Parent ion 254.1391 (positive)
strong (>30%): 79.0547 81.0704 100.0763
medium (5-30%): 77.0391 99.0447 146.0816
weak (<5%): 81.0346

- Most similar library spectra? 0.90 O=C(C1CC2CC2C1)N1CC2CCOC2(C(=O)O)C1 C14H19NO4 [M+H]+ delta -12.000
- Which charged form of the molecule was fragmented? [M+H]+
- Which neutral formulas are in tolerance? C13H19NO4 (+1.6 ppm), C8H20ClN5O2 (+5.0 ppm), C11H24FNS2 (-6.3 ppm); 9 CHNOPSFCl formulas within 10 ppm
- Provide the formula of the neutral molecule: C13H19NO4
- 2D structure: O=C(NC1(C(=O)O)CCOCC1)C1CC=CCC1
- MS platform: Bruker timsTOF Pro 2
- CE: 40 eV
- CCS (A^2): 154.0
